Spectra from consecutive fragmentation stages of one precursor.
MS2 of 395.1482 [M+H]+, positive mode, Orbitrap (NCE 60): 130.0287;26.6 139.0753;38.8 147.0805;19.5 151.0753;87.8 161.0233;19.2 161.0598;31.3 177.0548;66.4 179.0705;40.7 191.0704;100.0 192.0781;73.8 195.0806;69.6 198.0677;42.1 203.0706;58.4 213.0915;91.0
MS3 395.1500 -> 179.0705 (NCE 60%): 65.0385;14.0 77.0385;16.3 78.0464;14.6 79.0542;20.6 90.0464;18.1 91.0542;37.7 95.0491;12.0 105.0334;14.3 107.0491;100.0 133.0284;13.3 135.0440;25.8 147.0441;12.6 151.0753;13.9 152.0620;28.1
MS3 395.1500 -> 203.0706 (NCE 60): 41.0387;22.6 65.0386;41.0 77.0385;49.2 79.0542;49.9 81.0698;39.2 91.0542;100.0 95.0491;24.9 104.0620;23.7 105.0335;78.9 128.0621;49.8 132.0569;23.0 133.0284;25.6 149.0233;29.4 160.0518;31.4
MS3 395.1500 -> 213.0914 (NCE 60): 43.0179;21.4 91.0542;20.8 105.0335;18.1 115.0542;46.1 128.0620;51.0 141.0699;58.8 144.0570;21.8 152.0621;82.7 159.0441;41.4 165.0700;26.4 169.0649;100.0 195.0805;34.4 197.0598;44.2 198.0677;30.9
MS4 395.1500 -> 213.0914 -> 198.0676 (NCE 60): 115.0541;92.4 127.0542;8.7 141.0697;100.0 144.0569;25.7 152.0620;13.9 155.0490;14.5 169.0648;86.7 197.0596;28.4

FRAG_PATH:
C23H23O6+ -(C13H12O3)-> C10H11O3+
C23H23O6+ -(C11H12O3)-> C12H11O3+
C23H23O6+ -(C9H10O4)-> C14H13O2+ -(CH3)-> C13H10O2+
Formula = C23H22O6
Class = Isoflavonoids / Rotenoids
Name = Deguelin
Smiles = O1c2c(ccc3c2C=CC(C)(C)O3)C(=O)C2c3cc(OC)c(OC)cc3OCC12
